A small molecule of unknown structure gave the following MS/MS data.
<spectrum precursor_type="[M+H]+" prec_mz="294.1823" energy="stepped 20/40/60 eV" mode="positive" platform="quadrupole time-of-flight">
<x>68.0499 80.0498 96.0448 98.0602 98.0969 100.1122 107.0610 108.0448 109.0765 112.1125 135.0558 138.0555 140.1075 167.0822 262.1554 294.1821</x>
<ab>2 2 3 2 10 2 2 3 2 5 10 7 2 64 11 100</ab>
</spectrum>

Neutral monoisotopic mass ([M+H]+): 294.1823 - 1.0073 = 293.1750 Da
14 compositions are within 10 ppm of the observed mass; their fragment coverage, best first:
C15H23N3O3 +3.7 ppm, 100%
C9H24N7O2P +7.2 ppm, 32%
C10H24ClN7O +6.6 ppm, 26%
C8H23N9OS +1.4 ppm, 23%
C10H21F2N7O -8.7 ppm, 23%
Formula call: C15H23N3O3 | +3.7 ppm | RDBE 6
The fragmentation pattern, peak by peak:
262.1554 C14H20N3O2+, loss of methanol (CH4O)
167.0822 C8H11N2O2+, loss of C7H13NO
138.0555 C7H8NO2+, loss of C8H16N2O
135.0558 C7H7N2O+, loss of C8H17NO2
112.1125 C7H14N+, loss of C8H10N2O3
108.0448 C6H6NO+, loss of C9H18N2O2
98.0969 C6H12N+, loss of C9H12N2O3
Spectrum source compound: COC(=O)c1c(C)nn(CC(=O)N2CCCCC2C)c1C, C15H23N3O3.
